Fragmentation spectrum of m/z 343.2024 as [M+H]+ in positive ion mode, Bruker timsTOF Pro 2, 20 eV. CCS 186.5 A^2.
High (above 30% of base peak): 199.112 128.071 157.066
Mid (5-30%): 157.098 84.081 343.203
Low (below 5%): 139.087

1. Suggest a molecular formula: C20H26N2O3
2. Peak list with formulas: 199.112 C14H15O+, 157.098 C7H13N2O2+, 157.066 C11H9O+, 128.071 C6H10NO2+, 84.081 C5H10N+
3. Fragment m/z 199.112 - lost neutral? C6H12N2O2
4. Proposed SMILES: CC(C)Oc1ccc2ccccc2c1CNC(=O)N1CCC(C)(O)C1
